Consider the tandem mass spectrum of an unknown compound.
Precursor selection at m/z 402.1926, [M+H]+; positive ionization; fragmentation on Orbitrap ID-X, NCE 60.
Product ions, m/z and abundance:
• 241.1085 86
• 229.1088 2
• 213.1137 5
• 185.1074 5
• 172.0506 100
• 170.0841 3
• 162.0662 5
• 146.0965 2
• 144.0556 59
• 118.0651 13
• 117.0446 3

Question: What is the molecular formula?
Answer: C23H23N5O2
Question: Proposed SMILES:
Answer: CCCc1nnc2c(=O)n(CC(=O)N3CCCc4ccccc43)c3ccccc3n12
